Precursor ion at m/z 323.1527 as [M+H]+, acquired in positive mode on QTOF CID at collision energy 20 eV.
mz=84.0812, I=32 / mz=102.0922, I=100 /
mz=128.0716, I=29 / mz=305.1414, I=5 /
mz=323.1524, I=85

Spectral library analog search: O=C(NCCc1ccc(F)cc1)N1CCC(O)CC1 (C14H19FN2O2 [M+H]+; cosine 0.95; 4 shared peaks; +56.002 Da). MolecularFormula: C17H23ClN2O2. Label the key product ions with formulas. 128.0716 C6H10NO2+; 102.0922 C5H12NO+; 84.0812 C5H10N+. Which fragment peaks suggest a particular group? 84.0812 = tetrahydropyridinium (piperidine type). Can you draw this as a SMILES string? O=C(NC1CCC(c2cccc(Cl)c2)C1)N1CCC(O)CC1.
